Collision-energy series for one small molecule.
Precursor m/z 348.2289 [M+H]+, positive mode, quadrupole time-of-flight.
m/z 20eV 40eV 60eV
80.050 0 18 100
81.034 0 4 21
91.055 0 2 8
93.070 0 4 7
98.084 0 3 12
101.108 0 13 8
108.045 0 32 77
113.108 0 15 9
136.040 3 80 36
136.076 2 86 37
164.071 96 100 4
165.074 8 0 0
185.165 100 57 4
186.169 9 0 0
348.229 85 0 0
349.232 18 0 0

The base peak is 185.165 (C10H21N2O+) when the collision energy is low and 80.050 (C5H6N+) when it is high.
1. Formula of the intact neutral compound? C19H29N3O3
2. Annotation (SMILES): CCOc1cccc(CC(=O)N2CCN(C3CCOCC3)CC2C)n1
